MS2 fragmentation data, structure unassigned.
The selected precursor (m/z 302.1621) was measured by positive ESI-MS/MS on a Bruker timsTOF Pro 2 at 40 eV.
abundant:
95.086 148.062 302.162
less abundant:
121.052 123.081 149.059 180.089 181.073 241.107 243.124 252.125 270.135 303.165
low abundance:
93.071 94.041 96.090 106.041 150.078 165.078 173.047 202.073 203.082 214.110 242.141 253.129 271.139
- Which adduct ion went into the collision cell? [M+H]+
- Molecular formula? C15H19N5O2
- Substructures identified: methoxy; aniline nitrogen; pyrimidine
- Putative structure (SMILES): COCc1ncc(-c2noc(C3CC4CCC3C4)n2)c(N)n1
